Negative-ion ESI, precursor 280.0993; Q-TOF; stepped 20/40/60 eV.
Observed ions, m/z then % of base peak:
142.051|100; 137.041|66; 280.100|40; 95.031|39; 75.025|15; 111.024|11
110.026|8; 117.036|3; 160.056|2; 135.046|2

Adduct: [M-H]-
Formula: C14H16FNO4
Smiles: COc1cccc(F)c1C(C)NC(=O)C1CC1C(=O)O
